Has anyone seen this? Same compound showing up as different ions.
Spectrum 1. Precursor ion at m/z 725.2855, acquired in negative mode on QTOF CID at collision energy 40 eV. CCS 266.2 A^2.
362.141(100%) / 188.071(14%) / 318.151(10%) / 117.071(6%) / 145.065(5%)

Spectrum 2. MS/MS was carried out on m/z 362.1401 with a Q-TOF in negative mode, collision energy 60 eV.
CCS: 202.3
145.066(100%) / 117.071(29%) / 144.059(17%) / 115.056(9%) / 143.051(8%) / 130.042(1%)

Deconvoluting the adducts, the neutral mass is 363.1464 from 725.2855 as [2M-H]-; 363.1474 from 362.1401 as [M-H]-.
FORMULA: C22H21NO4
FRAGMENTS: from the [M-H]- precursor, 145.066 C10H9O-; 144.059 C10H8O-; 143.051 C10H7O-; 117.071 C9H9-; 115.056 C9H7-
SMILES: Cc1cc2cc(C(=O)N3CC(C(=O)O)C(c4ccccc4)C3)oc2cc1C
